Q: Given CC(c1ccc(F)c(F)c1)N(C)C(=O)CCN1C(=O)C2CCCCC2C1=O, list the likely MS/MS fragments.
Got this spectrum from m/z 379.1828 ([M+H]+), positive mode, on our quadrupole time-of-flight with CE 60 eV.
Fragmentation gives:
166.0871 = 33, 154.0874 = 29, 141.0520 = 100 "C8H7F2+", 139.0361 = 8 "C8H5F2+", 129.0458 = 6, 121.0457 = 40, 115.0362 = 15 "C6H5F2+", 110.0973 = 9 "C7H12N+", 109.0656 = 6, 108.0817 = 8, 101.0394 = 75, 95.0864 = 9 "C7H11+", 95.0498 = 12, 91.0549 = 17, 81.0702 = 16 "C6H9+", 75.0232 = 7 "C6H3+"
CCS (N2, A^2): 190.9
